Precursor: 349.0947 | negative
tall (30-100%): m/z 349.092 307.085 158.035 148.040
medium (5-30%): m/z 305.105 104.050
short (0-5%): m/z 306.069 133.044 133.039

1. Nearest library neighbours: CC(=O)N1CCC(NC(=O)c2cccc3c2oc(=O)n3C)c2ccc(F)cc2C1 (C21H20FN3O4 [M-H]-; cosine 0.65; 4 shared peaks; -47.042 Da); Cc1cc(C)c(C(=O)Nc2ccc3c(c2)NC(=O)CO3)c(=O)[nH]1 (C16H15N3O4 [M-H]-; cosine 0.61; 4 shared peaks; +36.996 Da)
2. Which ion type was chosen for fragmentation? [M-H]-
3. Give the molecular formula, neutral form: C18H14N4O4
4. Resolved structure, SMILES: Cc1nc(-c2cccc(NC(=O)c3cccc4c3oc(=O)n4C)c2)no1
5. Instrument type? Bruker timsTOF Pro 2
6. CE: 20/40 eV combined
7. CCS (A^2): 190.8
